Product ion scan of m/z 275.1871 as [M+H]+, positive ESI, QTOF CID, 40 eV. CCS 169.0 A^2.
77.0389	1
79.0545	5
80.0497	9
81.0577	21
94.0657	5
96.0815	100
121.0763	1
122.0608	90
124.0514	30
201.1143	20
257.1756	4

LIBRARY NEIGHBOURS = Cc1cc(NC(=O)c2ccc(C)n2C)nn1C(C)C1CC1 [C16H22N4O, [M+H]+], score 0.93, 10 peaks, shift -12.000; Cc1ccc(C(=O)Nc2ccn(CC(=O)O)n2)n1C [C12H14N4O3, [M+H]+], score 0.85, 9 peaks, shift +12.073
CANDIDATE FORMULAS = C15H22N4O (+1.7 ppm), C15H30S2 (+3.4 ppm), C10H22F4N4 (+6.4 ppm), C14H26O5 (+6.6 ppm); 8 CHNOPSFCl formulas within 10 ppm
FORMULA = C15H22N4O
FRAGMENTS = 201.1143 C11H13N4+; 124.0514 C5H6N3O+; 122.0608 C7H8NO+; 96.0815 C6H10N+; 81.0577 C5H7N+
RDBE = 7
SMILES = CCC(C)n1nc(NC(=O)c2ccc(C)n2C)cc1C
NAME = N-[1-(butan-2-yl)-5-methyl-1H-pyrazol-3-yl]-1,5-dimethyl-1H-pyrrole-2-carboxamide
